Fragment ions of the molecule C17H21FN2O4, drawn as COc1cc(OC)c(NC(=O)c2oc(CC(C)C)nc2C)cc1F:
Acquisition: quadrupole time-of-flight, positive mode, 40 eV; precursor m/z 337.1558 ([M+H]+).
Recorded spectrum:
>30%:
139.0998,140.1076,197.0489,238.0754
5-30%:
97.0534,98.0608,110.0974,138.0921,141.0594,156.0461,168.0465,169.0543,181.0783,182.0254,182.0856,195.0589,221.0490,223.0527,279.1152,337.1568
